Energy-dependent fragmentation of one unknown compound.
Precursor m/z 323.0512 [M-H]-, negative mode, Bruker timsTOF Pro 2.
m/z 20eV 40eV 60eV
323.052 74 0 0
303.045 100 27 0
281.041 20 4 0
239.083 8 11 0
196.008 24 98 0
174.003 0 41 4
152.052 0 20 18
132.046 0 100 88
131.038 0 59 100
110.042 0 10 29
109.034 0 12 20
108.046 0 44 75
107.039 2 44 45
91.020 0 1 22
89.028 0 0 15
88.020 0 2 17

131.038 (C8H5NO-) becomes the base peak at high energy, while 303.045 (C14H11N2O4S-) holds that role at low energy.
Fragments: 303.045 C14H11N2O4S-; 281.041 C12H10FN2O3S-; 174.003 C6H5FNO2S-; 152.052 C8H7FNO-; 132.046 C8H6NO-; 131.038 C8H5NO-; 110.042 C6H5FN-; 89.028 C6H3N-
Formula: C14H13FN2O4S
Smiles: c1(NC(C)=O)cc(S(=O)(=O)Nc2cccc(O)c2)ccc1F
